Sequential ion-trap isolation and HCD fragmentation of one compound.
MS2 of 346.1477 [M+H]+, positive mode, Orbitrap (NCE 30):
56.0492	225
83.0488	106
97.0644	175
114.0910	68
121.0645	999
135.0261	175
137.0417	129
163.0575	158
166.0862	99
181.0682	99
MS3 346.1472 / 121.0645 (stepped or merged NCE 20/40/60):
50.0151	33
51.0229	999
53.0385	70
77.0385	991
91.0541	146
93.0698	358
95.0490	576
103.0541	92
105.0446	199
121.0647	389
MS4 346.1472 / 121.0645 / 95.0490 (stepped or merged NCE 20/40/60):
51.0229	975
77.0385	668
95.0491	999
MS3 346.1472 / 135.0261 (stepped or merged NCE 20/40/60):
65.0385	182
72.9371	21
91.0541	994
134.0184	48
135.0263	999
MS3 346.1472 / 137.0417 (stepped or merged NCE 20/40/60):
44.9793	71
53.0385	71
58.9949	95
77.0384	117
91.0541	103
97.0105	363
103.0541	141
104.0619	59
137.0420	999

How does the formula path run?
C19H24NO3S+, minus C11H15NO2S gives C8H9O+, minus C2H2 gives C6H7O+
C19H24NO3S+, minus C11H17NO3 gives C8H7S+
C19H24NO3S+, minus C11H15NO3 gives C8H9S+
formula: C19H23NO3S
smiles: CC(Oc1ccccc1)C(=O)NCC1(c2cccs2)CCOCC1
